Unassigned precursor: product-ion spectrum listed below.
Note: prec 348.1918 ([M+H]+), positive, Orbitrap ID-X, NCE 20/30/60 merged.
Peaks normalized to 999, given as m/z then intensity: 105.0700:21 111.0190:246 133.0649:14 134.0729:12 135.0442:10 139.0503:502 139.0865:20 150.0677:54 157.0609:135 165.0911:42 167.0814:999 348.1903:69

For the [M+H]+ case the neutral comes to 348.1918 - 1.0073 = 347.1845 Da.
Only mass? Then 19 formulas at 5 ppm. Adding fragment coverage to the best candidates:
C18H25N3O4 0.0 ppm, 100%
C12H26N7O3P +3.0 ppm, 100%
C11H22FN9O3 +4.5 ppm, 100%
Tied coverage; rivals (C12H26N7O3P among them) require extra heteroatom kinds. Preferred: C18H25N3O4, 0.0 ppm, RDBE 8.
Main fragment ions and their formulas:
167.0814 C8H11N2O2+, loss of C10H15NO2
165.0911 C10H13O2+, loss of C8H13N3O2
150.0677 C9H10O2+, loss of C9H16N3O2
139.0503 C6H7N2O2+, loss of C12H19NO2
Likely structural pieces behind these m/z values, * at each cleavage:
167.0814 *C(=O)c1cn(CC)nc1OCC
165.0911 *CCc1ccc(OC)c(OC)c1
150.0677 *Cc1ccc(OC)c(OC)c1
In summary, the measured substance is CCOc1nn(CC)cc1C(=O)NCCc1ccc(OC)c(OC)c1, of composition C18H25N3O4.
Positional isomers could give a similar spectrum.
